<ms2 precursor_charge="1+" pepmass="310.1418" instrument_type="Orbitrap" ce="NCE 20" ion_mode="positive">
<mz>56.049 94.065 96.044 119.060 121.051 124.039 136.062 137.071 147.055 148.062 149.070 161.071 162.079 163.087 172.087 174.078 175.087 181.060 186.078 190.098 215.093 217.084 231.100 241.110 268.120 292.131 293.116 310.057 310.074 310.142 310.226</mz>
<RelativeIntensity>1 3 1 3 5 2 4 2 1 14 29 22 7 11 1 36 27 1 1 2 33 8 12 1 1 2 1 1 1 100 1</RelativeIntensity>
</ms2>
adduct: [M+H]+
neutral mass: 309.1338
fragments: 175.087 C10H11N2O+; 174.078 C8H8N5+; 161.071 C9H9N2O+; 149.070 C6H7N5+; 148.062 C6H6N5+
formula: C15H15N7O
smiles: C1C(N(C)C(=O)c2ccccn2)CN1c1ccc2nncn2n1
